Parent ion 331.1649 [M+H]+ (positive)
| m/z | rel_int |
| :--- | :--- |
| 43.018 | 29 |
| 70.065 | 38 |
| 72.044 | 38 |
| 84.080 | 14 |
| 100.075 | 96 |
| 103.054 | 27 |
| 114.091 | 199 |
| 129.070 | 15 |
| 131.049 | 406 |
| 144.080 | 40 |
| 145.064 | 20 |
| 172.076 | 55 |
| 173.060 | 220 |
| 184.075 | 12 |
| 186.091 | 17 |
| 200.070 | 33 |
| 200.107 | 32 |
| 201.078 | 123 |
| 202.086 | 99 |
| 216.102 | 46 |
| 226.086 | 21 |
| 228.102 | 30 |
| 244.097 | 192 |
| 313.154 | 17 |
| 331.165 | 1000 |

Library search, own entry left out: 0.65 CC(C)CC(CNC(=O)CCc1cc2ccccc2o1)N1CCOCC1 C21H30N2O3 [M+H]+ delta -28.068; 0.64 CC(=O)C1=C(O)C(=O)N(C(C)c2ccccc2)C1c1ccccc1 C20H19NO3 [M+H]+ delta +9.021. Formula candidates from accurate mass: C18H22N2O4 (-1.0 ppm), C10H24ClFN6O3 (-1.9 ppm), C8H24Cl2N10 (+4.2 ppm); 23 CHNOPSFCl formulas within 5 ppm. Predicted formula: C18H22N2O4. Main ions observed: 244.097 C14H14NO3+; 202.086 C12H12NO2+; 201.078 C12H11NO2+; 173.060 C11H9O2+; 172.076 C11H10NO+; 131.049 C9H7O+; 114.091 C6H12NO+; 100.075 C5H10NO+. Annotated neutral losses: C4H9NO (morpholine) to 244.097. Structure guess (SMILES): CC(=O)C1=C(O)C(=O)N(CCN2CCOCC2)C1c1ccccc1. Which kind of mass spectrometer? Orbitrap ID-X. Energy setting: merged NCE 20/45/60.
